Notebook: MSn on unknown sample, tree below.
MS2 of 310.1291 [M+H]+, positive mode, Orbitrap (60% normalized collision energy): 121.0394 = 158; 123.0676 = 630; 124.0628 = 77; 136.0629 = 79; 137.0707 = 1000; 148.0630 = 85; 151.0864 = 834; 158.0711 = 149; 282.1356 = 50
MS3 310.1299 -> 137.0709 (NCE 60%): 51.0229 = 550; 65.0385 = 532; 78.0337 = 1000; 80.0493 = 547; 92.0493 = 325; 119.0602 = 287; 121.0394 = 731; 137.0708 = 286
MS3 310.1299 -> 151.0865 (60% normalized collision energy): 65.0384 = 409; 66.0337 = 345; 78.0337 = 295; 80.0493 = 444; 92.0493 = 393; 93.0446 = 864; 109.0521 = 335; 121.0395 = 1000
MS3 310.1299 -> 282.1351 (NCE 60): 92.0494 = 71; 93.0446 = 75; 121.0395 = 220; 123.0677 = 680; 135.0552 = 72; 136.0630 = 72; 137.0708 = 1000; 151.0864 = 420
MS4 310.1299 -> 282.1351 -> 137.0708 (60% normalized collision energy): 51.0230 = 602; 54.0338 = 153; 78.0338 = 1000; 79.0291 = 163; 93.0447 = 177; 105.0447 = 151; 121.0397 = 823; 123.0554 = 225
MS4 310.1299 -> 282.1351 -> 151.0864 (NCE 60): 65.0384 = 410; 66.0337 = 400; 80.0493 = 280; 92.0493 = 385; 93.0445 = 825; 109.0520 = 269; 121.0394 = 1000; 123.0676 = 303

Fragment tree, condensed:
C16H16N5O2+ -(C9H7N3O)-> C7H9N2O+
C16H16N5O2+ -(C8H5N3O)-> C8H11N2O+
C16H16N5O2+ -(CO)-> C15H16N5O+ -(C8H7N3)-> C7H9N2O+
C16H16N5O2+ -(CO)-> C15H16N5O+ -(C7H5N3)-> C8H11N2O+
Q: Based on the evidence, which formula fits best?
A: C16H15N5O2
Q: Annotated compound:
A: 6-[4-(2-Methoxypyridin-4-yl)-3-oxopiperazin-1-yl]pyridine-3-carbonitrile
Q: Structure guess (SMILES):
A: COc1cc(N2CCN(c3ccc(C#N)cn3)CC2=O)ccn1
